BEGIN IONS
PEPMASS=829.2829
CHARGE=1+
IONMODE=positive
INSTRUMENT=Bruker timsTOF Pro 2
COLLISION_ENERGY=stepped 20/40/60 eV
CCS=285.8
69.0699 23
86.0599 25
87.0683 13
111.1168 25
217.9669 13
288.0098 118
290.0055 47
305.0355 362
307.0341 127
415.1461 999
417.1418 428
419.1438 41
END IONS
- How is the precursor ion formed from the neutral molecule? [2M+H]+
- Neutral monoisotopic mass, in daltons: 414.1380
- Best-matching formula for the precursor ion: C38H55Cl2N4O8S2+
- m/z 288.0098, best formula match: C11H11ClNO4S+
- Formula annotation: C19H27ClN2O4S
- double_bond_equivalents: 7
- What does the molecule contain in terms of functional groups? amide, sulfonamide, benzene ring, morpholine, aryl chloride, long alkyl chain
- Structure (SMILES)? O=C(NC1CCCCCCC1)c1cc(S(=O)(=O)N2CCOCC2)ccc1Cl
